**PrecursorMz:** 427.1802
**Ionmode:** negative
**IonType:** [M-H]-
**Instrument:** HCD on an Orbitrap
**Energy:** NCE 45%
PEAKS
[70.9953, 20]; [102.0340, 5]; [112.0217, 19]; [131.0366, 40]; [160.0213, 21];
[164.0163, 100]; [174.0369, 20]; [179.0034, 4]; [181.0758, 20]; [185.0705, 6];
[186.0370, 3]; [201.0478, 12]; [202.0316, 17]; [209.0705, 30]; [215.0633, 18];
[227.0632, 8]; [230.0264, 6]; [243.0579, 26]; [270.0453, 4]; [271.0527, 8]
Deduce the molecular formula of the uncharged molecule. C22H28N4O3S. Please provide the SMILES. c1cnccc1C1C(C(=O)c2sc(C)nc2C)=C(O)C(=O)N1CCCN(CC)CC.
